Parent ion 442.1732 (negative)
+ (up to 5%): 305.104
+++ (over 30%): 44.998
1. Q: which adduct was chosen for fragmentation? [M+HCOO]-
2. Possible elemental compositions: C20H23N5O4 (0.0 ppm), C16H28FNO9 (+0.5 ppm), C21H19N9 (-3.4 ppm); 41 CHNOPSFCl formulas within 5 ppm
3. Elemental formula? C20H23N5O4
4. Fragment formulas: 305.104 C17H13N4O2-
5. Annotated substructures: amide; lactam; alcohol; benzene ring; pyrrolidine
6. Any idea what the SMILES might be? CCc1nnc(C2CC(O)CN2C(=O)C2=NN(c3cccc(C)c3)C(=O)CC2)o1
7. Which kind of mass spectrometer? Orbitrap ID-X, MSn scans merged into one pseudo-MS2
8. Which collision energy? NCE 15/20/40/60 merged
